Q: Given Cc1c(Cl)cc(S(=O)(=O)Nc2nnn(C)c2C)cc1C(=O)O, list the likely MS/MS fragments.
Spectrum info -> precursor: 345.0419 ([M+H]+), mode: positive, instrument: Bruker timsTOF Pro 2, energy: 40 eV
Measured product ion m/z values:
83.0611 7%;
89.0388 3% C7H5+;
108.0033 5%;
112.0748 48%;
124.0077 14%;
125.0142 10%;
141.0104 27% C7H6ClO+;
142.9719 9% C6H4ClS+;
152.0026 56%;
166.0560 2%;
167.0603 2%;
169.0055 3% C8H6ClO2+;
170.9670 25% C7H4ClOS+;
188.9774 28% C7H6ClO2S+;
198.9619 11% C8H4ClO2S+;
216.9727 100% C8H6ClO3S+;
235.0751 2%;
327.0315 6% C12H12ClN4O3S+
